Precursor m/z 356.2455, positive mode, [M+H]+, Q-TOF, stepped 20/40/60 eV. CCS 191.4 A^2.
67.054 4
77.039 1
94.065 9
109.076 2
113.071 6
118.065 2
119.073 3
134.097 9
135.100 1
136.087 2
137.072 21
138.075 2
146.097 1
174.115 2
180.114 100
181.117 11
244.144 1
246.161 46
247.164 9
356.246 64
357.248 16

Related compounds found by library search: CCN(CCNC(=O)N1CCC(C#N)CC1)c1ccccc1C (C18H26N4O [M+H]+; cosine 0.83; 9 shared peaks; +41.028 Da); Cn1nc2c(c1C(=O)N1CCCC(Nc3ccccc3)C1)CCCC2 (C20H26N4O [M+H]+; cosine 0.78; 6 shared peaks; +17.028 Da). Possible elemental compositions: C20H29N5O (+2.9 ppm), C19H33NO5 (+6.6 ppm), C13H34N5O4P (+9.5 ppm); 18 CHNOPSFCl formulas within 10 ppm. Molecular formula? C20H29N5O. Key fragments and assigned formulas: 246.161 C14H20N3O+; 180.114 C9H14N3O+; 137.072 C7H9N2O+. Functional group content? tertiary amine, aniline nitrogen, nitrile, urea, benzene ring, piperidine, piperazine. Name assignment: 4-cyano-N-{2-[4-(3-methylphenyl)piperazin-1-yl]ethyl}piperidine-1-carboxamide. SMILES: Cc1cccc(N2CCN(CCNC(=O)N3CCC(C#N)CC3)CC2)c1.
